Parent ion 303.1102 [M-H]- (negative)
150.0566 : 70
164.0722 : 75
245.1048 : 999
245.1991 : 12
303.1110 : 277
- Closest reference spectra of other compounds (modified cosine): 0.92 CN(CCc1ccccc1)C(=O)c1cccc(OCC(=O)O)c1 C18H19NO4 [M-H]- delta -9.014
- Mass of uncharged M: 304.1172
- Elemental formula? C14H16N4O4
- Label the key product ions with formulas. 245.1048 C12H13N4O2-; 164.0722 C9H10NO2-; 150.0566 C8H8NO2-
- Structure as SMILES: CN(Cc1cn(C)nn1)C(=O)c1cccc(OCC(=O)O)c1
- Instrument: Bruker timsTOF Pro 2
- Which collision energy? 20 eV
- Collision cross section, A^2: 166.6
